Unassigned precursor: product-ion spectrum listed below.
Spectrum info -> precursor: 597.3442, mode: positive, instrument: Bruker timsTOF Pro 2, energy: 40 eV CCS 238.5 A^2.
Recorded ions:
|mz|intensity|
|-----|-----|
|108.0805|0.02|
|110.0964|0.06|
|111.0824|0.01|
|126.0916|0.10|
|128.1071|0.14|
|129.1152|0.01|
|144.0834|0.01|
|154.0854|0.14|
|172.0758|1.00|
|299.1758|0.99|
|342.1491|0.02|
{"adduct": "[2M+H]+", "neutral_mass": "298.1681", "precursor_ion": "C36H45N4O4+", "fragments": "299.1758 C18H23N2O2+; 172.0758 C11H10NO+; 154.0854 C8H12NO2+; 128.1071 C7H14NO+; 126.0916 C7H12NO+; 110.0964 C7H12N+", "formula": "C18H22N2O2", "rdbe": "9", "groups": "amide, benzene ring, indole, piperidine", "smiles": "Cc1ccc2[nH]c(C(=O)N3CCCC4OCCC43)cc2c1C"}
